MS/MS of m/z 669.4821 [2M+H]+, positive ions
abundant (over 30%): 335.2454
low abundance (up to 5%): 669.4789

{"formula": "C18H30N4O2", "fragments": "335.2454 C18H31N4O2+", "instrument": "Bruker timsTOF Pro 2", "collision_energy": "20 eV", "ccs": "256.2"}
